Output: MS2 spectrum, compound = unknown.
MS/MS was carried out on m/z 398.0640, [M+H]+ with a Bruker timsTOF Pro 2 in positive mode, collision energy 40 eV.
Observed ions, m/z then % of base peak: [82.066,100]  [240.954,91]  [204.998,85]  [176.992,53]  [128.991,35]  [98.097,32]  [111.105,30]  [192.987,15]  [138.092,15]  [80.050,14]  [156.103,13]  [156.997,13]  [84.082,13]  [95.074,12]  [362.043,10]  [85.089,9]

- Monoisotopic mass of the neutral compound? 397.0562
- Proposed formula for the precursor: C15H19ClF2NO5S+
- Key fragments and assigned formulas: 240.954 C7H4ClF2O3S+; 176.992 C7H4ClF2O+; 156.103 C8H14NO2+; 111.105 C7H13N+; 98.097 C6H12N+; 95.074 C6H9N+; 84.082 C5H10N+; 82.066 C5H8N+
- m/z 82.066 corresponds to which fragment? C5H8N+
- Proposed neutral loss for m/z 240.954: C8H15NO2
- Identify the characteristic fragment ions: 84.082 = tetrahydropyridinium (piperidine type)
- Anyone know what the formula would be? C15H18ClF2NO5S
- Hydrogen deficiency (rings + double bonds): 6
- Anyone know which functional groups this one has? carboxylic acid, sulfonamide, benzene ring, piperidine, aryl chloride
- Identified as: 3-{1-[3-chloro-4-(difluoromethoxy)benzenesulfonyl]piperidin-4-yl}propanoic acid
- What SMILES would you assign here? O=C(O)CCC1CCN(S(=O)(=O)c2ccc(OC(F)F)c(Cl)c2)CC1
